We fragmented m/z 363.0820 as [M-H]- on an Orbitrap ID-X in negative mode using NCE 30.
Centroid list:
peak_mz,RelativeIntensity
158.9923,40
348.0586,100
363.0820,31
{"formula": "C17H17FN2O4S", "neutral_losses": "CH3 (a methyl radical) to 348.0586", "smiles": "COc1ccc(NS(=O)(=O)c2ccccc2F)cc1N1CCCC1=O"}
